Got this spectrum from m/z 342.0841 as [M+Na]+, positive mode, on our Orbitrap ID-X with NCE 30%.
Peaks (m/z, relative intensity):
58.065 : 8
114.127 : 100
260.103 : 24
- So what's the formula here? C9H23NO7P2
- Degree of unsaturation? 0
- State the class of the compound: Bisphosphonates
- Putative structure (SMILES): CCCCCN(C)CCC(O)(P(=O)(O)O)P(=O)(O)O
- Identify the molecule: Ibandronic Acid
